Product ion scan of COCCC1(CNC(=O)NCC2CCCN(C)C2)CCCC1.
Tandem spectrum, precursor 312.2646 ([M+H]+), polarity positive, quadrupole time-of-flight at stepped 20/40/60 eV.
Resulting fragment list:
155.1187:999[C8H15N2O+] 312.2651:294[C17H34N3O2+] 158.1548:160[C9H20NO+] 112.1129:98[C7H14N+] 110.0972:89[C7H12N+] 109.1017:38[C8H13+] 67.0546:22[C5H7+]
